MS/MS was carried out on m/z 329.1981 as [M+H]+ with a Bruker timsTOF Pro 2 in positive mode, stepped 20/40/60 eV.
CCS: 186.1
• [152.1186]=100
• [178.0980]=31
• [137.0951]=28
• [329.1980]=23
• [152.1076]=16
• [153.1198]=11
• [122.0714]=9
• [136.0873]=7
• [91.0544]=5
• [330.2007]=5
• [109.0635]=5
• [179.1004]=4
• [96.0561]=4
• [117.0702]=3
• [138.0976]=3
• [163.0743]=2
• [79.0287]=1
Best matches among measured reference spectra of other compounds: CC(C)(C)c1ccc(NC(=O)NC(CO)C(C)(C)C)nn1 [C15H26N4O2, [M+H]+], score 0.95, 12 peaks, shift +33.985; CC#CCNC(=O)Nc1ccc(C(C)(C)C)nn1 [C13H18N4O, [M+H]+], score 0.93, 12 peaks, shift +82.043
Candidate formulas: C18H24N4O2 (+2.7 ppm), C14H29FO7 (+3.3 ppm), C10H29ClN8S (-4.9 ppm); 29 CHNOPSFCl formulas within 10 ppm
Based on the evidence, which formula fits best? C18H24N4O2
Structure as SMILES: CC(C)(C)c1ccc(NC(=O)NC(CO)Cc2ccccc2)nn1
